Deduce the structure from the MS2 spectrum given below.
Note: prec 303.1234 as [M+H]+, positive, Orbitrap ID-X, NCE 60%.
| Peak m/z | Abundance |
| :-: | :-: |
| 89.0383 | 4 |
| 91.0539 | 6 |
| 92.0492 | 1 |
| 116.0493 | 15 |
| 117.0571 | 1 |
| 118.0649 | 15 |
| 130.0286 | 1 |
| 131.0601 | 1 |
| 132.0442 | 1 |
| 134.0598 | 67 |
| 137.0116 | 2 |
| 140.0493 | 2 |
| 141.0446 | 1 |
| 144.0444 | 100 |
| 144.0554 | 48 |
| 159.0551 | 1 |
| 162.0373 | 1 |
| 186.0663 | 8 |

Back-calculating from [M+H]+, 303.1234 - 1.0073 yields a neutral mass of 302.1161 Da.
Candidate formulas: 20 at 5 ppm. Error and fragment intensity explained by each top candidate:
C10H18N6O3S 0.0 ppm, 41%
C8H12F2N10O -0.8 ppm, 96%
C18H14N4O -2.1 ppm, 99%
C10H16ClFN8 -3.1 ppm, 56%
C12H19ClF4N2 -3.9 ppm, 53%
Note: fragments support C18H14N4O best. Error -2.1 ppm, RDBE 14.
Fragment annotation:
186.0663 C10H8N3O+, loss of C8H7N
144.0444 C9H6NO+, loss of C9H9N3
118.0649 C8H8N+, loss of C10H7N3O
116.0493 C8H6N+, loss of C10H9N3O
Matched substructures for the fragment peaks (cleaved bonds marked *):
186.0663 *C(=O)Nc1cn[nH]c1-c1ccccc1
144.0444 *C(=O)c1ccc2[nH]ccc2c1
118.0649 *c1ccc2[nH]ccc2c1
116.0493 *c1ccc2[nH]ccc2c1
Record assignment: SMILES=O=C(Nc1cn[nH]c1-c1ccccc1)c1ccc2[nH]ccc2c1; formula=C18H14N4O
